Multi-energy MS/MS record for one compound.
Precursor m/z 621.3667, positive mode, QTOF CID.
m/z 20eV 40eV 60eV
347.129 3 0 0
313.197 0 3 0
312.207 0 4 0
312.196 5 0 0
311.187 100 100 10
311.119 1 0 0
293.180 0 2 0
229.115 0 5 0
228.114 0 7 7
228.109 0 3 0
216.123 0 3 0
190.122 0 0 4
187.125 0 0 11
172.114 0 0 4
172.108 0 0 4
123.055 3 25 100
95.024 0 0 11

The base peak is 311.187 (C18H23N4O+) when the collision energy is low and 123.055 (C6H7N2O+) when it is high.
1. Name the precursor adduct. [2M+H]+
2. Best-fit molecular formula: C18H22N4O
3. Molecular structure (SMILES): CCn1cc(C(=O)N2CC3CCCN3Cc3ccccc32)cn1
